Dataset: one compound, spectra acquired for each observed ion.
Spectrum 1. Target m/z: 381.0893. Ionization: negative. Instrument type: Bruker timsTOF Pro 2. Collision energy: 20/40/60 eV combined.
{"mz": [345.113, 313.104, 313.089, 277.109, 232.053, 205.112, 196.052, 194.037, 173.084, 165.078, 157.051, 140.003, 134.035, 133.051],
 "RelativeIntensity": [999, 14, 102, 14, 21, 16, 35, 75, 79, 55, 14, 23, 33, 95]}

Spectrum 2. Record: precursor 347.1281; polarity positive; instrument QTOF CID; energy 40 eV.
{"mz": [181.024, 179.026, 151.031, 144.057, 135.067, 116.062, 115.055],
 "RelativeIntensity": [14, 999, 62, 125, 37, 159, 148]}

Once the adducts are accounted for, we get 346.1199 from 381.0893 as [M+Cl]-; 346.1208 from 347.1281 as [M+H]+.
Neutral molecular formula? C17H19ClN4O2
Label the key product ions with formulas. from the [M+H]+ precursor, 179.026 C10H8ClO+, 151.031 C9H8Cl+, 135.067 C6H7N4+, 116.062 C9H8+, 115.055 C9H7+
Best-matching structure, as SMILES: c1cc(Cl)cc2c1OCC(CN1CC(OC)CC1c1ncn[nH]1)=C2
